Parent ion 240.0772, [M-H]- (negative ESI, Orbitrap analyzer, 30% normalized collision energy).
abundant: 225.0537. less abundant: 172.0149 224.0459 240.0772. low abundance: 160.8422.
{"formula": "C13H11N3O2", "fragments": "225.0537 C12H7N3O2-; 224.0459 C12H6N3O2-", "neutral_losses": "CH3 (a methyl radical) to 225.0537", "class": "Indoles and derivatives / Indolines", "smiles": "COc1ccc2c(c1)C(=Cc1cnc[nH]1)C(=O)N2"}
